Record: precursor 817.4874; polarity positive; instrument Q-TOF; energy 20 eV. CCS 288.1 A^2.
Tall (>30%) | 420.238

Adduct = [2M+Na]+
Formula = C22H31N5O2
Fragments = 420.238 C22H31N5NaO2+
